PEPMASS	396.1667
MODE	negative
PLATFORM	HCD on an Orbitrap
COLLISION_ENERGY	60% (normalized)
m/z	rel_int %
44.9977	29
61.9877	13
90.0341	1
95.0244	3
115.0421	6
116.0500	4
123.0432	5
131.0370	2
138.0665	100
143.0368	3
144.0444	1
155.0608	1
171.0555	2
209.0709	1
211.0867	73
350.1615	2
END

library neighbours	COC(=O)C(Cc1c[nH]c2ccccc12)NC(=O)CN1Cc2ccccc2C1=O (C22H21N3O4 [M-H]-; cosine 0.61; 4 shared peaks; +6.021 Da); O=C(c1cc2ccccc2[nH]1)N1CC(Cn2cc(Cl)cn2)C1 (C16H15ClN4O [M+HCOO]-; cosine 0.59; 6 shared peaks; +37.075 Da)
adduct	[M+HCOO]-
neutral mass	351.1695
formula	C19H21N5O2
groups	amide; benzene ring; indole; pyrrolidine
smiles	CN(C)c1cncc(OC2CCN(C(=O)c3ccc4[nH]ccc4c3)C2)n1
